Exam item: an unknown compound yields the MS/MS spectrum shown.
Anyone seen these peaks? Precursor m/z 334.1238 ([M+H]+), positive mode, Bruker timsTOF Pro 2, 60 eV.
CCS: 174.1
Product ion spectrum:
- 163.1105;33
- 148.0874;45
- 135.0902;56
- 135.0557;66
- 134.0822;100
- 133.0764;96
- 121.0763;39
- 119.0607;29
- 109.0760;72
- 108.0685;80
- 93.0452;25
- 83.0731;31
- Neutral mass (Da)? 333.1159
- Precursor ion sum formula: C13H21FN3O4S+
- Annotate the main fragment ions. 133.0764 C8H9N2+; 109.0760 C6H9N2+; 108.0685 C6H8N2+
- m/z 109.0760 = C6H9N2+
- What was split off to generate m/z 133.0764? C5H12FNO4S
- Formula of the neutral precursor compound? C13H20FN3O4S
- Sum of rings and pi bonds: 5
- Functional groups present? carboxylic acid; sulfonamide; piperidine; imidazole
- Identify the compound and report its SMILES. Cc1nc(C2CCCN(S(=O)(=O)CCCF)C2)[nH]c1C(=O)O
- Identity: 2-[1-(3-fluoropropanesulfonyl)piperidin-3-yl]-4-methyl-1H-imidazole-5-carboxylic acid
